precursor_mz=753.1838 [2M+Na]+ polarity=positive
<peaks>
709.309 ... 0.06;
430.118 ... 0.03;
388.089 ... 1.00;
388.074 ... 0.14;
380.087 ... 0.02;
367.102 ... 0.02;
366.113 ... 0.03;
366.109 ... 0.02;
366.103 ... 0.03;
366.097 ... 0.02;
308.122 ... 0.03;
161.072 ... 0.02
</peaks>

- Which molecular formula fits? C17H14F3N3O3
- Parent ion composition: C34H28F6N6NaO6+
- What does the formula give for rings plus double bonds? 11
- SMILES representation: CC(NC(=O)c1ccc(OC(F)(F)F)cc1)c1ccc2[nH]c(=O)[nH]c2c1
- Which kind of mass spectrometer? Bruker timsTOF Pro 2
- CE: 20 eV
- CCS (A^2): 256.7
